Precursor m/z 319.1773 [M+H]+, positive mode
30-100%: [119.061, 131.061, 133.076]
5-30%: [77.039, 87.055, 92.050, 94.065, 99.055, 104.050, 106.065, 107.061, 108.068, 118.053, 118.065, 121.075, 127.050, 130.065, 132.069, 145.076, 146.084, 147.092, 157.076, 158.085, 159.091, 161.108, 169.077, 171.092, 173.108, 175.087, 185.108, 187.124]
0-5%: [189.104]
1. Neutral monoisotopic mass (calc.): 318.1692
2. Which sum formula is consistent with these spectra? C16H22N4O3
3. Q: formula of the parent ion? C16H23N4O3+
4. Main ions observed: 133.076 C8H9N2+, 131.061 C8H7N2+, 119.061 C7H7N2+
5. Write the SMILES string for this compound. O=C(CNc1ccccc1N1CCC(O)CC1)N1CCNC1=O
6. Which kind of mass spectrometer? Bruker timsTOF Pro 2
7. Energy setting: 60 eV
8. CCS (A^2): 174.8
